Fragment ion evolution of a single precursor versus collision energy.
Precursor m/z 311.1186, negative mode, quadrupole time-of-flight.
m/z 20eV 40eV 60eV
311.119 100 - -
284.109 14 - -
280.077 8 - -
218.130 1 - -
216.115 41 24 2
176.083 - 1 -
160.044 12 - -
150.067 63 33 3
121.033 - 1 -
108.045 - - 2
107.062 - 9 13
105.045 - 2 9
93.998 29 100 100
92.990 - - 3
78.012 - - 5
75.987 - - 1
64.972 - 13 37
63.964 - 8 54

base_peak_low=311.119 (C13H19N4O3S-); base_peak_high=93.998 (CH4NO2S-)
Identify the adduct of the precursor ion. [M-H]-. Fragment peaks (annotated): 284.109 C12H18N3O3S-, 216.115 C12H14N3O-, 160.044 C6H10NO2S-, 150.067 C7H8N3O-, 107.062 C6H7N2-, 93.998 CH4NO2S-, 64.972 HO2S-, 63.964 O2S-. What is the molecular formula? C13H20N4O3S. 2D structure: CNS(=O)(=O)C1CCCN(C(=O)c2n[nH]c3c2CCC3)C1.
